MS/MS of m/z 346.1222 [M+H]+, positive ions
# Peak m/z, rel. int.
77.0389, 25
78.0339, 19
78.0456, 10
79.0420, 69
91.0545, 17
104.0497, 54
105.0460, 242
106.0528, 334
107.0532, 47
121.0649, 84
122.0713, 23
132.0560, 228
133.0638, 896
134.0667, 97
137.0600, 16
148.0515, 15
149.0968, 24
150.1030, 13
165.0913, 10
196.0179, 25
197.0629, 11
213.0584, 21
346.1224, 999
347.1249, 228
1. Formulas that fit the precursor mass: C17H19N3O3S (+0.6 ppm), C10H25ClN5O2PS (-1.7 ppm), C11H22Cl2FN5O2 (+4.2 ppm), C16H24ClNO3S (-4.7 ppm); 71 CHNOPSFCl formulas within 10 ppm
2. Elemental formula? C17H19N3O3S
3. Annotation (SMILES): CCOc1cc(C)c(S(=O)(=O)Nc2ccc3cn[nH]c3c2)cc1C
4. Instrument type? Bruker timsTOF Pro 2
5. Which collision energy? stepped 20/40/60 eV
6. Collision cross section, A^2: 191.8
